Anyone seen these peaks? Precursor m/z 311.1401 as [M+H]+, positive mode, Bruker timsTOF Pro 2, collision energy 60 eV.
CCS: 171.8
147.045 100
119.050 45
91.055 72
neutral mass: 310.1317
formula: C18H18N2O3
fragments: 147.045 C9H7O2+; 119.050 C8H7O+; 91.055 C7H7+
diagnostic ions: 91.055 = benzyl/tropylium
name: 3-[1-(2,3-dihydro-1-benzofuran-5-yl)-N-phenylformamido]propanamide
smiles: NC(=O)CCN(C(=O)c1ccc2c(c1)CCO2)c1ccccc1
